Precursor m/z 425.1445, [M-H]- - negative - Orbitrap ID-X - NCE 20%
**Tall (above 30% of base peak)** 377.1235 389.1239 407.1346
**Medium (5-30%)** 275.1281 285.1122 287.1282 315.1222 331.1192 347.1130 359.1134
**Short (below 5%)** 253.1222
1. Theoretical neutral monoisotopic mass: 426.1526
2. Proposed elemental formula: C20H26O10
3. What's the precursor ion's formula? C20H25O10-
4. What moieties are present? lactone; ketone; alcohol
5. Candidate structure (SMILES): CC1=CC(=O)C(O)C2(C)C1CC1OC(=O)C(O)C3(O)C4(CO)OCC13C2C(O)C4O
6. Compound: yadanziolide A
7. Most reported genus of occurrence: Brucea
